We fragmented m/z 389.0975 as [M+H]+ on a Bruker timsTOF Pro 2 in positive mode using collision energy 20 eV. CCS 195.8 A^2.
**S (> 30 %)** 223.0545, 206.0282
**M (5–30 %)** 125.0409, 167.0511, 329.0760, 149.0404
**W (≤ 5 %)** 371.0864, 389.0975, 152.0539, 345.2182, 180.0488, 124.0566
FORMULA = C19H17FN2O4S
SMILES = CC1Sc2ccc(C(=O)NC(CC(=O)O)c3ccc(F)cc3)cc2NC1=O
